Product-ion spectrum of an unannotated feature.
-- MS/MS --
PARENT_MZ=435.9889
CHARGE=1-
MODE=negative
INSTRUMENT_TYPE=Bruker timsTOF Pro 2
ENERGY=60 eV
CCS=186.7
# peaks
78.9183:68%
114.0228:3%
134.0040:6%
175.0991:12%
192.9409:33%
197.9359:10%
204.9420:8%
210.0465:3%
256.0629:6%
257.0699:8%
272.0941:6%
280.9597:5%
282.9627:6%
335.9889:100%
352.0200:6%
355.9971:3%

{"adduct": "[M-H]-", "formula": "C16H13BrFN5O2S", "smiles": "CC(C)c1nnc2ccc(NS(=O)(=O)c3cc(Br)c(C#N)cc3F)cn12", "name": "5-bromo-4-cyano-2-fluoro-N-[3-(propan-2-yl)-[1,2,4]triazolo[4,3-a]pyridin-6-yl]benzene-1-sulfonamide"}
